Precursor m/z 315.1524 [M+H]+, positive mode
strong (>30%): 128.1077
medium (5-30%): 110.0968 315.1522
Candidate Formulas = C18H22N2OS (-0.5 ppm), C15H20F2N2O3 (+2.9 ppm), C13H28FO3PS (-9.4 ppm); 40 CHNOPSFCl formulas within 10 ppm
Formula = C15H20F2N2O3
Groups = amide; alcohol; tertiary amine; benzene ring; pyrrolidine
Smiles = O(c1ccccc1NC(=O)C(C)N1CC(C)C(O)C1)C(F)F
Name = N-[2-(difluoromethoxy)phenyl]-2-(3-hydroxy-4-methylpyrrolidin-1-yl)propanamide
Instrument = Bruker timsTOF Pro 2
Collision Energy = 20/40/60 eV combined
Ccs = 170.7
